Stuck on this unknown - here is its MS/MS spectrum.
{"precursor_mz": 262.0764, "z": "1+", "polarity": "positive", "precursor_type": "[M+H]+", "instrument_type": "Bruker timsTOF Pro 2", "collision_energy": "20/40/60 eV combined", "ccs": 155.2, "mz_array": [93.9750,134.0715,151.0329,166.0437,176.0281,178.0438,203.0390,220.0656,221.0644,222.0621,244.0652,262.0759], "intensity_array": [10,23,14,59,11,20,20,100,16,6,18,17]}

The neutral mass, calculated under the [M+H]+ assumption, is 262.0764 - 1.0073 = 261.0691 Da.
The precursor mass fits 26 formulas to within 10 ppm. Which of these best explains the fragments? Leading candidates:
C8H12FN5O2S -1.7 ppm, 94%
C11H11N5OS +2.7 ppm, 92%
C10H13ClFN3O2 +4.2 ppm, 89%
C9H13FN3O3P +4.9 ppm, 89%
C8H9F2N5O3 +6.8 ppm, 84%
Tie-break: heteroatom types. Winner C11H11N5OS (+2.7 ppm, RDBE 9); runner-up C8H12FN5O2S needs more element kinds.
Main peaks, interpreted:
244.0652 C11H10N5S+, loss of water (H2O)
220.0656 C9H10N5S+, loss of C2H2O
203.0390 C9H7N4S+, loss of C2H5NO
178.0438 C8H8N3S+, loss of C3H4N2O
176.0281 C8H6N3S+, loss of C3H6N2O
166.0437 C7H8N3S+, loss of C4H4N2O
151.0329 C7H7N2S+, loss of C4H5N3O
134.0715 C7H8N3+, loss of C4H4N2OS
Cleavage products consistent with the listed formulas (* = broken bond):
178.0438 *CSc1nnc(C)c(C)c1C#N
176.0281 *CSc1nnc(C)c(C)c1C#N
166.0437 *Sc1nnc(C)c(C)c1C#N
151.0329 *CSc1nnc(C)c(C)c1*
All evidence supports C11H11N5OS with the connectivity Cc1nc(CSc2nnc(C)c(C)c2C#N)no1.
